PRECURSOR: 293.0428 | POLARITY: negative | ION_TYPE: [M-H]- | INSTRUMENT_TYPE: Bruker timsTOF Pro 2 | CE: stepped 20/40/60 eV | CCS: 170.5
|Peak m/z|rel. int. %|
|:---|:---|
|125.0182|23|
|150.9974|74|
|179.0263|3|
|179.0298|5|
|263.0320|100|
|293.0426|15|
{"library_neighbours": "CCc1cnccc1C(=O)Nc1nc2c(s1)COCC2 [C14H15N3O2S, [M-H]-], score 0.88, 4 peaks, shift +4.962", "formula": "C13H14N2O2S2", "smiles": "CCc1ccsc1C(=O)Nc1nc2c(s1)COCC2"}
